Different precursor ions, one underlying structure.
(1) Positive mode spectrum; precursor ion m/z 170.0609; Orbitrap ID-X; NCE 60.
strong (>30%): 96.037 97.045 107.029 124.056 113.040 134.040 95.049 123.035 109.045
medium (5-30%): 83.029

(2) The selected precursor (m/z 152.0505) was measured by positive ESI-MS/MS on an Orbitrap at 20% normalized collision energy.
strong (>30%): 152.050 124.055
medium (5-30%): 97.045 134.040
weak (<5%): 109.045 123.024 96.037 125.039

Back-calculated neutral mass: 169.0536 from 170.0609 as [M+H]+, 169.0538 from 152.0505 as [M+H-H2O]+.
FORMULA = C8H8FNO2
FRAGMENTS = from the [M+H]+ precursor, 124.056 C7H7FN+; 113.040 C6H6FO+; 107.029 C7H4F+; 97.045 C6H6F+; 96.037 C6H5F+
NAME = 5-fluoro-2-(methylamino)benzoic acid
SMILES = O=C(O)c1cc(F)ccc1NC
